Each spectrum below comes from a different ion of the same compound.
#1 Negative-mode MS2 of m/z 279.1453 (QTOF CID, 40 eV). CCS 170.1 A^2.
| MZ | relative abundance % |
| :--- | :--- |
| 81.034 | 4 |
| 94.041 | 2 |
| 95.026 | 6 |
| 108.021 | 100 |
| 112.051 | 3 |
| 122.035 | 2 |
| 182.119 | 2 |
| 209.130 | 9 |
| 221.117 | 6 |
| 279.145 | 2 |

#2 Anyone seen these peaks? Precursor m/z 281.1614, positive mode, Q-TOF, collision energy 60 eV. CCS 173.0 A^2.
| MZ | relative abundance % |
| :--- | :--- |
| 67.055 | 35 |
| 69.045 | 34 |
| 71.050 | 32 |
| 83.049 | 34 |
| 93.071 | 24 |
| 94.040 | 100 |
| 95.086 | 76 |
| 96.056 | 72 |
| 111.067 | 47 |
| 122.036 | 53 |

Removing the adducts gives 280.1526 from 279.1453 as [M-H]-; 280.1541 from 281.1614 as [M+H]+.
{"formula": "C13H20N4O3", "fragments": "from the [M+H]+ precursor, 122.036 C5H4N3O+; 111.067 C4H7N4+; 96.056 C4H6N3+; 95.086 C7H11+; 94.040 C4H4N3+", "smiles": "CCC1OCCCC1C(=O)Nc1cnn(CC(N)=O)c1"}
